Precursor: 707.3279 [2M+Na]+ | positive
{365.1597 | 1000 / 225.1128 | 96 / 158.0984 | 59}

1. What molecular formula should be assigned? C18H22N4O3
2. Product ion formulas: 225.1128 C13H13N4+
3. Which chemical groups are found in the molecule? carboxylic acid; amide; benzene ring
4. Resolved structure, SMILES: CC(C)(NC(=O)C1CCC(C(=O)O)C1)c1cn(-c2ccccc2)nn1
5. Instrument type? Bruker timsTOF Pro 2
6. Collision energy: 60 eV
7. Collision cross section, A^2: 256.0
